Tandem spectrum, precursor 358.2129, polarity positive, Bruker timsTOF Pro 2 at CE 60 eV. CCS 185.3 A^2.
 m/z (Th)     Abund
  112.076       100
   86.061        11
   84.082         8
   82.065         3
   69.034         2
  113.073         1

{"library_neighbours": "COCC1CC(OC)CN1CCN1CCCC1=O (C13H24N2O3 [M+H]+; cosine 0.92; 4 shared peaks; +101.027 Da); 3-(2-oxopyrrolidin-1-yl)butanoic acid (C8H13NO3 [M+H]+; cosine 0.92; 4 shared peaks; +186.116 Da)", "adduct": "[M+H]+", "formula": "C20H27N3O3", "fragments": "112.076 C6H10NO+; 86.061 C4H8NO+; 84.082 C5H10N+", "smiles": "CC(CC(=O)N1CCC(C(=O)Nc2ccccc2)CC1)N1CCCC1=O"}
